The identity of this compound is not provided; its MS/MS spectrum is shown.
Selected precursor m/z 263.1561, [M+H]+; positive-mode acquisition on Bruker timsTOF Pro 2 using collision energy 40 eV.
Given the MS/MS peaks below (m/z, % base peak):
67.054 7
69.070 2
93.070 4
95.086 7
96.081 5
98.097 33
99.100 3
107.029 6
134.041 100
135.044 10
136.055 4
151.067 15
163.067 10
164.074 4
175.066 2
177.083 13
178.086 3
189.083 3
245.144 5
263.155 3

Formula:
C15H19FN2O
Structure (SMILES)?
c1(C#N)ccc(F)cc1CN1CCCC(C)C1CO
